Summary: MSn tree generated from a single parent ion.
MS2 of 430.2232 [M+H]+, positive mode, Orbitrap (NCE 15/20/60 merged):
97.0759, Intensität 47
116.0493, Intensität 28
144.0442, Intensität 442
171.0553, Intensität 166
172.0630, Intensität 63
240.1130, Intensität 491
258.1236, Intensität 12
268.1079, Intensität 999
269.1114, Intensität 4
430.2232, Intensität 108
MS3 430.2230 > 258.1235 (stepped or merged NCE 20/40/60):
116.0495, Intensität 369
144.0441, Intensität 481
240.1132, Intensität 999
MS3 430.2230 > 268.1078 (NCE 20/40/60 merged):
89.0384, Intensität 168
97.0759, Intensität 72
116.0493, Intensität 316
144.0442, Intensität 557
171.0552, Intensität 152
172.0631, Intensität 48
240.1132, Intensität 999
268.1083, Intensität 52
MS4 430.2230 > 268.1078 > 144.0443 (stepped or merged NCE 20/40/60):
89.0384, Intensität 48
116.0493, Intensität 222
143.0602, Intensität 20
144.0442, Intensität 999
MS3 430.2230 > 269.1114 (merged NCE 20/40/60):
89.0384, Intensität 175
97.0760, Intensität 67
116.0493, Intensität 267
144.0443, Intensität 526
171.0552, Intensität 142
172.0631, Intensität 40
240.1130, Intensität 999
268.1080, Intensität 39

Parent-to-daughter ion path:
C25H28N5O2+ -(C10H14N2)-> C15H14N3O2+ -(C6H8N2O)-> C9H6NO+
FORMULA	C25H27N5O2
SMILES	C(C(=O)N1CCN(c2ccccc2)CC1)n1c(-c2nnc(CCC)o2)cc2ccccc21
